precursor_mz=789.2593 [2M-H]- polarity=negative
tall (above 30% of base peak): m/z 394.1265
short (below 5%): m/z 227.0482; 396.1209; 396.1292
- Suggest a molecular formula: C18H25N3O3S2
- Which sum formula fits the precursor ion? C36H49N6O6S4-
- Assign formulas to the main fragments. 394.1265 C18H24N3O3S2-
- Present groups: amide, sulfonamide, benzene ring, thiazole
- SMILES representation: Cc1ccc(S(N)(=O)=O)cc1C(=O)N(C)C(C)c1sc(C(C)C)nc1C
- Instrument: Bruker timsTOF Pro 2
- Energy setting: 20 eV
- Collision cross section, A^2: 279.6
